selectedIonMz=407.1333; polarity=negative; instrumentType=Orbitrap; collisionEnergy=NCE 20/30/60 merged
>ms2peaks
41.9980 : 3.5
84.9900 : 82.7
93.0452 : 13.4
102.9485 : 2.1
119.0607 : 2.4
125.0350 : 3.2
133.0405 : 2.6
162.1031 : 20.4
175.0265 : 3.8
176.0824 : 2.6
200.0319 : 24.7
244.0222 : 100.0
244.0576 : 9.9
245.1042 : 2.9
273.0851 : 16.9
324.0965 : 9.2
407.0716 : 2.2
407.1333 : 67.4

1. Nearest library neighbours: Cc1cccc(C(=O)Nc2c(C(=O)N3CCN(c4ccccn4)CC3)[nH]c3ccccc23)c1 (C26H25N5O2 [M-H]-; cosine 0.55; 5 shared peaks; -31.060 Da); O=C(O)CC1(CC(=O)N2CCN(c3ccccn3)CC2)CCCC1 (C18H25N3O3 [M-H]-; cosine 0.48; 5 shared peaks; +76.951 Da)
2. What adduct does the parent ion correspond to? [M-H]-
3. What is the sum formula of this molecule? C19H19F3N4O3
4. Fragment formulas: 273.0851 C12H12F3N2O2-, 244.0222 C10H5F3NO3-, 162.1031 C9H12N3-, 125.0350 C5H5N2O2-, 93.0452 C5H5N2-, 84.9900 CF3O-, 41.9980 CNO-
5. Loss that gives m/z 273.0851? C7H6N2O
6. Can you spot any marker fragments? 41.9980 = cyanate
7. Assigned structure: O=C(NCC(=O)N1CCN(c2ccccn2)CC1)c1ccc(OC(F)(F)F)cc1
8. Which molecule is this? N-{2-OXO-2-[4-(PYRIDIN-2-YL)PIPERAZIN-1-YL]ETHYL}-4-(TRIFLUOROMETHOXY)BENZAMIDE
